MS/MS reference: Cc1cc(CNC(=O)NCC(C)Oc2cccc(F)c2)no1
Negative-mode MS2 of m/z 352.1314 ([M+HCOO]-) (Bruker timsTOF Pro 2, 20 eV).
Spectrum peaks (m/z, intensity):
TALL:
111.0248 [C6H4FO-]
MEDIUM:
168.0823, 168.0889
Collision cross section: 187.4
